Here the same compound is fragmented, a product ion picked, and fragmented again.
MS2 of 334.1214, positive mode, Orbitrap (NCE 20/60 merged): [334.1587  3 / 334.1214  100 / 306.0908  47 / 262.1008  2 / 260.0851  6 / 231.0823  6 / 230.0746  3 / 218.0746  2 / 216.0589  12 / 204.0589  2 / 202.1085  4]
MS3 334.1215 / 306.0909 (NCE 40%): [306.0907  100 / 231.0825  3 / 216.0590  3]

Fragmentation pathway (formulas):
C16H20N3O3S+, minus C2H4 gives C14H16N3O3S+
{"adduct": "[M+H]+", "formula": "C16H19N3O3S", "smiles": "CCOC(=O)C1CCc2sc3ncnc(N4CCOCC4)c3c21"}
